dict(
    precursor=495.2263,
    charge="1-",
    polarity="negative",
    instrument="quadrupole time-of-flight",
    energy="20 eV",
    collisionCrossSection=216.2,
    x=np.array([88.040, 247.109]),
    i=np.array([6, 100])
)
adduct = [2M-H]-
formula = C13H16N2O3
fragments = 247.109 C13H15N2O3-; 88.040 C3H6NO2-
name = 3-{[(2,3-dihydro-1H-inden-2-yl)carbamoyl]amino}propanoic acid
smiles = O=C(O)CCNC(=O)NC1Cc2ccccc2C1
